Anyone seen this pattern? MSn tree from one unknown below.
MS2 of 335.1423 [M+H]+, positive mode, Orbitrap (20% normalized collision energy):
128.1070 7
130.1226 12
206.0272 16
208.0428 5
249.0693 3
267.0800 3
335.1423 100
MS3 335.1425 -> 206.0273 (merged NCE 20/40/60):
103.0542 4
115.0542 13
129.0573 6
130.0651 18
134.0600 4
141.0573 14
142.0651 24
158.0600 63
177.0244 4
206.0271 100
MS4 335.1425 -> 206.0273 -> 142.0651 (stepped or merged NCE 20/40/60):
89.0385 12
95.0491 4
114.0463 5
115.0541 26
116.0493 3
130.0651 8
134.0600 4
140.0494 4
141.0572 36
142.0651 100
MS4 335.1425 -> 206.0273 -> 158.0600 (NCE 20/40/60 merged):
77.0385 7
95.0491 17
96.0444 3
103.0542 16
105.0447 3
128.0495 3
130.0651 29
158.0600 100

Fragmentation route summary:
C17H23N2O3S+ -(C7H15NO)-> C10H8NO2S+ -(O2S)-> C10H8N+
C17H23N2O3S+ -(C7H15NO)-> C10H8NO2S+ -(OS)-> C10H8NO+
- Elemental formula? C17H22N2O3S
- What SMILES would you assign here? CCC1(C)COCCN1S(=O)(=O)c1c(C)ccc2ncccc12
